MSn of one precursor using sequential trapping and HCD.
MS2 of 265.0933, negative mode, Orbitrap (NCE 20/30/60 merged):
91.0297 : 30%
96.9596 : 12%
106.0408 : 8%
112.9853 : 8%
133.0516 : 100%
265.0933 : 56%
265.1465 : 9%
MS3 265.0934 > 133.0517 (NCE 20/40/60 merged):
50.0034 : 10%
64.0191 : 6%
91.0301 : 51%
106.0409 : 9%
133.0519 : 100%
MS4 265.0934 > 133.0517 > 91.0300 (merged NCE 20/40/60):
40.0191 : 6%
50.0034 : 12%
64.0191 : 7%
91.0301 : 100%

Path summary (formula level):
C11H13N4O4- -(C5H8O4)-> C6H5N4- -(CH2N2)-> C5H3N2-
1. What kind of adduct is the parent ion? [M-H]-
2. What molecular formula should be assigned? C11H14N4O4
3. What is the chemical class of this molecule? Nucleosides, nucleotides, and analogues / Pyrrolopyrimidine nucleosides and nucleotides
4. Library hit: tubercidin
5. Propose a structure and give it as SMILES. C1(CO)OC(n2ccc3c(N)ncnc32)C(O)C1O
6. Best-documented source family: Streptomycetaceae
